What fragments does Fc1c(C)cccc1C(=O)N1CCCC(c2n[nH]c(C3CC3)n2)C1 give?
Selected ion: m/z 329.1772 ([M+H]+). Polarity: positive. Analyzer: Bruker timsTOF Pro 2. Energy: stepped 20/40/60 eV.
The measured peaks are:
(83.0303 56),(109.0458 249),(137.0413 890),(329.1792 1000)
CCS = 175.2
